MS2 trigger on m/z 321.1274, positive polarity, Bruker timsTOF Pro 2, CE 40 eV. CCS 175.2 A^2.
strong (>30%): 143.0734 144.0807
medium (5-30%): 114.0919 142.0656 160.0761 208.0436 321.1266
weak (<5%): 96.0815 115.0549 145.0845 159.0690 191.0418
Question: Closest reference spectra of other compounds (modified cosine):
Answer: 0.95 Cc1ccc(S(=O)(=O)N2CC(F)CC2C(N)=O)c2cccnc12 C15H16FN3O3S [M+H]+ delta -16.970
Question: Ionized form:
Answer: [M+H]+
Question: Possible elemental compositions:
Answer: C13H21FN2O4S (-1.5 ppm), C16H20N2O3S (+2.1 ppm), C11H15F3N6O2 (-2.3 ppm); 55 CHNOPSFCl formulas within 10 ppm
Question: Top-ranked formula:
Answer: C16H20N2O3S
Question: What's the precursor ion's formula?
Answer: C16H21N2O3S+
Question: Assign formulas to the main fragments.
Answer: 208.0436 C10H10NO2S+; 144.0807 C10H10N+; 143.0734 C10H9N+
Question: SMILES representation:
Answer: Cc1ccc(S(=O)(=O)N2CC(C)C(CO)C2)c2cccnc12
